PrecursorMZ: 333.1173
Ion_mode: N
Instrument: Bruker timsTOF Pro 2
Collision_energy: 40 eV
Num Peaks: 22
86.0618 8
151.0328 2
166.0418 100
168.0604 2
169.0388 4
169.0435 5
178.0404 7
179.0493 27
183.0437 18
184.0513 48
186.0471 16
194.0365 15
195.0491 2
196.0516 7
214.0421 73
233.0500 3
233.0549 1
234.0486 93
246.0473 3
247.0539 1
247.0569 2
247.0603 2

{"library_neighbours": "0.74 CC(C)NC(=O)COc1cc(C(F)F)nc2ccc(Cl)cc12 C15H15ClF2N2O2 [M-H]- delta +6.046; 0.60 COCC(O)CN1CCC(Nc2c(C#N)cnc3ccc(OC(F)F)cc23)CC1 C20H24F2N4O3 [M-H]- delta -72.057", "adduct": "[M-H]-", "formula": "C16H16F2N4O2", "fragments": "234.0486 C11H6F2N3O-; 214.0421 C11H5FN3O-; 196.0516 C11H6N3O-; 194.0365 C11H4N3O-; 186.0471 C10H5FN3-; 184.0513 C10H6N3O-; 178.0404 C11H4N3-; 86.0618 C4H8NO-", "rdbe": "10", "smiles": "CN(C)C(=O)CCNc1c(C#N)cnc2ccc(OC(F)F)cc12", "name": "3-{[3-cyano-6-(difluoromethoxy)quinolin-4-yl]amino}-N,N-dimethylpropanamide"}
